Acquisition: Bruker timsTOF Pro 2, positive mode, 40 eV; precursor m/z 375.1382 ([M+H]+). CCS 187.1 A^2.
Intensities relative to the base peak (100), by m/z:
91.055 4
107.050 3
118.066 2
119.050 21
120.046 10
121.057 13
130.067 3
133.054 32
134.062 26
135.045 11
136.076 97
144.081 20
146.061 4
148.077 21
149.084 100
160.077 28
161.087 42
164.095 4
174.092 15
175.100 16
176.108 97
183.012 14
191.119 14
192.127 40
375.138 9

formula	C19H22N2O4S
smiles	COc1ccccc1N1CCC(NS(=O)(=O)c2ccc3c(c2)CCO3)C1
name	N-[1-(2-methoxyphenyl)pyrrolidin-3-yl]-2,3-dihydro-1-benzofuran-5-sulfonamide
